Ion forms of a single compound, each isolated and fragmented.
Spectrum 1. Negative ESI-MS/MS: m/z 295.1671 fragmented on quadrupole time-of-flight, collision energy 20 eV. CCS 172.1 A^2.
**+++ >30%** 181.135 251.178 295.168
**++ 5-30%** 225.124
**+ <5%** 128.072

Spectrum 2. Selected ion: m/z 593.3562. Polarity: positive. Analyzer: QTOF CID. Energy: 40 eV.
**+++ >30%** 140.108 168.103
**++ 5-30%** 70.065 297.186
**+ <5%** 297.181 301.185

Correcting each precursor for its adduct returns 296.1744 from 295.1671 as [M-H]-, 296.1745 from 593.3562 as [2M+H]+.
Formula: C15H24N2O4
Fragments: from the [M-H]- precursor, 251.178 C14H23N2O2-, 225.124 C11H17N2O3-, 181.135 C10H17N2O-, 128.072 C6H10NO2-
Smiles: N1(C(=O)C2CCCN2C(=O)CCC)CCCC(C(=O)O)C1
